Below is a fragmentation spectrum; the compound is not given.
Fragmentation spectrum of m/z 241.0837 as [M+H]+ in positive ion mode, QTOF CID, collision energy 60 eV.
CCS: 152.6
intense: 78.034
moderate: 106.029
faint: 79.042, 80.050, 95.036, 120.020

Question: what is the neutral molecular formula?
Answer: C11H8N6O
Question: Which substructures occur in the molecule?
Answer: amide, pyridine, pyrimidine
Question: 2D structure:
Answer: c1cncc(C(=O)Nc2ccnc3ncnn23)c1
